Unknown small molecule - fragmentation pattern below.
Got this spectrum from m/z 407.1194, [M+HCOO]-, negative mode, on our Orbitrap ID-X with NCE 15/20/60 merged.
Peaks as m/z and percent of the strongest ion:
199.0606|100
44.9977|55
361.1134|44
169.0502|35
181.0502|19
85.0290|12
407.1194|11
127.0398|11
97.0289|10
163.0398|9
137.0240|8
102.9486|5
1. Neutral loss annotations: CH2O2 (formic acid from the adduct) to 361.1134
2. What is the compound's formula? C15H22O10
3. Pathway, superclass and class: Terpenoids > Monoterpenoids > Iridoids monoterpenoids
4. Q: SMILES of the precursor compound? C1(O)C(O)C(CO)OC(OC2OC=CC3C(O)C4OC4(CO)C23)C1O
5. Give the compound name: Catalpol
